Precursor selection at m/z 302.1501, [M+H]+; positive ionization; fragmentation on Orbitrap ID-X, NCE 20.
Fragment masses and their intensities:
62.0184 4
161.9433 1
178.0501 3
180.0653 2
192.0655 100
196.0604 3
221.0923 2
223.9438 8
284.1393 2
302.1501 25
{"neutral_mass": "301.1426", "precursor_ion": "C16H20N3O3+", "fragments": "192.0655 C10H10NO3+; 178.0501 C9H8NO3+", "formula": "C16H19N3O3", "rdbe": "9", "groups": "amide, methoxy, pyridine", "smiles": "COc1cc(=O)n2c(c1C(=O)NCCn1cccc1)CCC2"}
